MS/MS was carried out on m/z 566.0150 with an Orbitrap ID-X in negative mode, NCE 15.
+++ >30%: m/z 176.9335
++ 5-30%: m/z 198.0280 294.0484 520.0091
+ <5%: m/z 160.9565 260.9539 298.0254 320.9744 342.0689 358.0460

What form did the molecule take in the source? [M+HCOO]-. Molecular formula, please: C20H16Cl2F3N3O4S. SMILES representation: OCC1OC(Sc2ccc(Cl)c(Cl)c2)C(O)C(n2cc(-c3cc(F)c(F)c(F)c3)nn2)C1O.
